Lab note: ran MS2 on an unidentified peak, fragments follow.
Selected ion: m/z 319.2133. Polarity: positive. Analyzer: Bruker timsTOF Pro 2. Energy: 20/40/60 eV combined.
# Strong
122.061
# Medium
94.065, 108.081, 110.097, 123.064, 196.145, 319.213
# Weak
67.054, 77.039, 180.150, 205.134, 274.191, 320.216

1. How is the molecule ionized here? [M+H]+
2. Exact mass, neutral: 318.2056
3. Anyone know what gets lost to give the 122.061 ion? C10H19N3O
4. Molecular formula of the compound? C17H26N4O2
5. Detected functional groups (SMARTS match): amide, tertiary amine, piperidine, pyrrolidine
6. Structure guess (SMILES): Cc1ccc(C(=O)N2CCC(N3CCCC3C(N)=O)CC2)n1C
